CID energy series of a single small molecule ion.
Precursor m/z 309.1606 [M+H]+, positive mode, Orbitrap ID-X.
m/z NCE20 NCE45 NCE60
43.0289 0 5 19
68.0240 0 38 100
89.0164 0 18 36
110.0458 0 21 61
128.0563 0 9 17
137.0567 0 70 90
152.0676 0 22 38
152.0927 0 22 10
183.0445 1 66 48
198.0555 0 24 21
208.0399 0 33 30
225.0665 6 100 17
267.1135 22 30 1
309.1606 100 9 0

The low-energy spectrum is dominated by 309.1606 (C12H21N8S+), the high-energy spectrum by 68.0240 (C2H2N3+).
1. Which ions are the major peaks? 267.1135 C9H15N8S+; 225.0665 C6H9N8S+; 208.0399 C6H6N7S+; 152.0927 C6H10N5+; 68.0240 C2H2N3+
2. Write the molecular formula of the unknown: C12H20N8S
3. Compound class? Triazines / Aminotriazines
4. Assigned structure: CSc1ncn(-c2nc(NC(C)C)nc(NC(C)C)n2)n1
5. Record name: 6-[3-(METHYLSULFANYL)-1H-1,2,4-TRIAZOL-1-YL]-N2,N4-BIS(PROPAN-2-YL)-1,3,5-TRIAZINE-2,4-DIAMINE
